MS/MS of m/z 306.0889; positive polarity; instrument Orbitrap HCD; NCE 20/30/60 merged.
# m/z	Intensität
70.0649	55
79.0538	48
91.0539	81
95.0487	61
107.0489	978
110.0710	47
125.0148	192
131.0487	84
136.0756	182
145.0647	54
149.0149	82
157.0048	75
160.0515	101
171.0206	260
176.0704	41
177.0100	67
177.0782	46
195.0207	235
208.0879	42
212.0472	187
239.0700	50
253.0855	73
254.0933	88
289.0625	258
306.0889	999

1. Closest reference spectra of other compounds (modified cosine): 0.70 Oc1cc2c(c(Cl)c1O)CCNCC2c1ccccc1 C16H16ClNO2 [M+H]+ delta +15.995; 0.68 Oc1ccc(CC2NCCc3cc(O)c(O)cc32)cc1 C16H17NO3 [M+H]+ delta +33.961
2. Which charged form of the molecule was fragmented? [M+H]+
3. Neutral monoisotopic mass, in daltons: 305.0819
4. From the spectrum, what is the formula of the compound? C16H16ClNO3
5. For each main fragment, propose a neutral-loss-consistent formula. 289.0625 C16H14ClO3+; 212.0472 C10H11ClNO2+; 195.0207 C10H8ClO2+; 171.0206 C8H8ClO2+; 160.0515 C7H11ClNO+; 136.0756 C8H10NO+; 125.0148 C7H6Cl+; 107.0489 C7H7O+
6. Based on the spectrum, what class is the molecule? Benzazepines
7. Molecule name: fenoldopam
8. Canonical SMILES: c1(C2CNCCc3c2cc(O)c(O)c3Cl)ccc(O)cc1
